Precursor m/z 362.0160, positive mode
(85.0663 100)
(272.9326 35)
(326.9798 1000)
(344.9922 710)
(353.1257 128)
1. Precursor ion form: [M+NH4]+
2. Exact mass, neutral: 343.9830
3. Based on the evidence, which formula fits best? C12H13BrN2O3S
4. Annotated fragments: 344.9922 C12H14BrN2O3S+; 326.9798 C12H12BrN2O2S+; 85.0663 C5H9O+
5. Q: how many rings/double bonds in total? 7
6. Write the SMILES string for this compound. N#Cc1c(Br)cccc1S(=O)(=O)N1CCCC1CO
7. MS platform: Bruker timsTOF Pro 2
8. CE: 20 eV
9. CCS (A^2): 169.0
